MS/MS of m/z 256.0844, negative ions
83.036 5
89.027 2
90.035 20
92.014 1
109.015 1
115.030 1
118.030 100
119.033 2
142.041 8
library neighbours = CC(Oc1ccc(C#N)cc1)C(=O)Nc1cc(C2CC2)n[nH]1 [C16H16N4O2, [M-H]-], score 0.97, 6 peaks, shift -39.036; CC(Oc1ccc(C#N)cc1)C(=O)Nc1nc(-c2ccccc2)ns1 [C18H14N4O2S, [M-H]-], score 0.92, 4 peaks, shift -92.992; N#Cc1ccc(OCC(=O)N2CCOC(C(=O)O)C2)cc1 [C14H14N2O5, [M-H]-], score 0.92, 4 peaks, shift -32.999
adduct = [M-H]-
candidate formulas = C12H11N5O2 (+1.6 ppm), C6H17Cl2N7 (-2.2 ppm), C10H16N3O3P (-4.9 ppm), C8H19NO6S (-6.3 ppm); 18 CHNOPSFCl formulas within 10 ppm
formula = C12H11N5O2
fragments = 118.030 C7H4NO-; 90.035 C6H4N-; 83.036 C2H3N4-
groups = amide, nitrile, benzene ring
smiles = CC(Oc1ccc(C#N)cc1)C(=O)Nc1nnc[nH]1
instrument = Bruker timsTOF Pro 2
collision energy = 60 eV
ccs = 159.2
